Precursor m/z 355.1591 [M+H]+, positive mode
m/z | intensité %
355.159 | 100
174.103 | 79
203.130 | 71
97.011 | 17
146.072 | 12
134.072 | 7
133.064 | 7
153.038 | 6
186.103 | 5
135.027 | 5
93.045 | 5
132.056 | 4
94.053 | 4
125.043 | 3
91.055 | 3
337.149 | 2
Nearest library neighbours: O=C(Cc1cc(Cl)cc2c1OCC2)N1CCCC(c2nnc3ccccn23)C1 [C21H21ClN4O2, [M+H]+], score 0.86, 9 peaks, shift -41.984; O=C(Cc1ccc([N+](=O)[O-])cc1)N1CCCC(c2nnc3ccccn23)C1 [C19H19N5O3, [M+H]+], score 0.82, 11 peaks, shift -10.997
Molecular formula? C19H22N4OS
Give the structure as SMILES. c1(CCCC(=O)N2CCCC(c3nnc4ccccn34)C2)cccs1
Instrument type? Bruker timsTOF Pro 2
CE: 20/40/60 eV combined
Collision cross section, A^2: 173.2
